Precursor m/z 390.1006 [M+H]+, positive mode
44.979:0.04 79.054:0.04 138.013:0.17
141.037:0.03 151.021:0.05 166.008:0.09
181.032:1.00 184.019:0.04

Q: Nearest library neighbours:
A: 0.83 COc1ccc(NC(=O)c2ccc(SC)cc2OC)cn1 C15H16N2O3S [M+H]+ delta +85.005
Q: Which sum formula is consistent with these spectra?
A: C19H19NO6S
Q: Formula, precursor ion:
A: C19H20NO6S+
Q: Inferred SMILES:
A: O(C)c1cc(SC)ccc1C(=O)Nc1cc(C(=O)OC)ccc1C(=O)OC
Q: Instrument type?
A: Orbitrap ID-X
Q: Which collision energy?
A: NCE 60
